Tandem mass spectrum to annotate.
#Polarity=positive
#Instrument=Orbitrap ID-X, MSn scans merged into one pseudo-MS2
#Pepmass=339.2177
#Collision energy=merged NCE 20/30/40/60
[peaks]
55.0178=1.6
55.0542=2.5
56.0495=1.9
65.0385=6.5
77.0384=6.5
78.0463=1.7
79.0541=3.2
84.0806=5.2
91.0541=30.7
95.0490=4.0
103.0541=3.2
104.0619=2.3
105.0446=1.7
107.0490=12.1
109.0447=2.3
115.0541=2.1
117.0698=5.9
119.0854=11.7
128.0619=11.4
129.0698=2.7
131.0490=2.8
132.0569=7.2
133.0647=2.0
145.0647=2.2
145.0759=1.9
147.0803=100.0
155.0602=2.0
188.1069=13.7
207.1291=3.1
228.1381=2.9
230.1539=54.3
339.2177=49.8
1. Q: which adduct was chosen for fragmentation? [M+H]+
2. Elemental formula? C20H26N4O
3. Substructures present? tertiary amine; benzene ring; piperidine; pyrimidine
4. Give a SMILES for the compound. CN(c1ccncn1)C1CCN(CCc2ccc3c(c2)CCO3)CC1
